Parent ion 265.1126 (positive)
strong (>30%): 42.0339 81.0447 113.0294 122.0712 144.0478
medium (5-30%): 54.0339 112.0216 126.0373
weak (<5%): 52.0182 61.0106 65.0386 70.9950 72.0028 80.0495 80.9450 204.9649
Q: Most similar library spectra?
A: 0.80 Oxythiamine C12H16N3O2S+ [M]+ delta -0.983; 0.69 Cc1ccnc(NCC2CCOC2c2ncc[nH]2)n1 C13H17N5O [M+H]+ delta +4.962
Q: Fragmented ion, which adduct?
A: [M]+
Q: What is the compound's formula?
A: C12H17N4OS+
Q: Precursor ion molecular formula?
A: C12H17N4OS+
Q: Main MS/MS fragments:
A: 144.0478 C6H10NOS+, 126.0373 C6H8NS+, 122.0712 C6H8N3+, 113.0294 C5H7NS+, 112.0216 C5H6NS+
Q: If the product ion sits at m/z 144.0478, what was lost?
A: C6H7N3
Q: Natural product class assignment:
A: Alkaloids > Nicotinic acid alkaloids
Q: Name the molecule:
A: thiamine
Q: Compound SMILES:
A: Cc1ncc(C[n+]2csc(CCO)c2C)c(N)n1
Q: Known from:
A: Escherichia coli, Homo sapiens, among others
Q: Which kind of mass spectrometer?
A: Orbitrap ID-X, MSn scans merged into one pseudo-MS2
Q: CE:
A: stepped or merged NCE 15/20/40/60
